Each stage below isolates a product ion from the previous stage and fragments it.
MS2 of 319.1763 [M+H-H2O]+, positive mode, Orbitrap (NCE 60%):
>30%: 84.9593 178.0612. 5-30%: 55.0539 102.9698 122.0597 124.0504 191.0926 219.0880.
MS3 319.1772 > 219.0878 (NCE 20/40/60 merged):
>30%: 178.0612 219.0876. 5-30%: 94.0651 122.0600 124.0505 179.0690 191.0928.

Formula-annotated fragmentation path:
C16H23N4O3+ -(C6H12O)-> C10H11N4O2+
Elemental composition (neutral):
C16H24N4O4
Q: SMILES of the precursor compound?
CCC(C)C(CO)NC(=O)CCc1c(C)[nH]c2cc(=O)[nH]n2c1=O
